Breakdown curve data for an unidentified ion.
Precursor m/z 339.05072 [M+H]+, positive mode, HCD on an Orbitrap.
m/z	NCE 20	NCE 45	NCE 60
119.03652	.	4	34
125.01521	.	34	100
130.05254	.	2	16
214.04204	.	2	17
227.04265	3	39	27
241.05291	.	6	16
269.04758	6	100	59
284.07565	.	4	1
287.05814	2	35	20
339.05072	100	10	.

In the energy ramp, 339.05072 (C16H11ClF3N2O+) starts as the base peak and 125.01521 (C7H6Cl+) ends as it.
Fragments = 269.04758 C15H10ClN2O+; 241.05291 C14H10ClN2+; 227.04265 C10H6F3N2O+; 130.05254 C8H6N2+; 125.01521 C7H6Cl+
Formula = C16H10ClF3N2O
Smiles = c1(Cl)ccc(Cc2nc(C(=O)C(F)(F)F)c3ccccn23)cc1
